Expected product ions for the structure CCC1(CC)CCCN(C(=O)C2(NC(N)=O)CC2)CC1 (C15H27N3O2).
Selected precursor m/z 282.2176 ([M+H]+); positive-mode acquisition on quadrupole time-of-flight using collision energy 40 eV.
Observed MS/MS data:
peak	m/e	Rel. Int.
1	83.086	0.03
2	84.045	0.04
3	97.101	0.03
4	99.056	0.16
5	127.051	0.05
6	154.159	0.05
7	156.175	1.00
8	194.191	0.05
CCS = 168.5
